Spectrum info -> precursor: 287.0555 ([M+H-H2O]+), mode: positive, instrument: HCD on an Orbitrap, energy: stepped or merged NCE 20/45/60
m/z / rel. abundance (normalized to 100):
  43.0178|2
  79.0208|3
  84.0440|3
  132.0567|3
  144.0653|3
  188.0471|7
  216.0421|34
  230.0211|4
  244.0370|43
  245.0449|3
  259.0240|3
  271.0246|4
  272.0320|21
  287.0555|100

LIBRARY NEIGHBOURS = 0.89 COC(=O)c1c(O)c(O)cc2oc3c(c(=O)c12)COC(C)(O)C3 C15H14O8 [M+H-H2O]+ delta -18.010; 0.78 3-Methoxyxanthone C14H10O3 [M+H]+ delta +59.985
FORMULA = C15H12O7
FRAGMENTS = 272.0320 C14H8O6+; 271.0246 C14H7O6+; 244.0370 C13H8O5+; 216.0421 C12H8O4+; 188.0471 C11H8O3+
SMILES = COc1cc2oc3c(c(=O)c2c(C(=O)O)c1O)COC(C)=C3
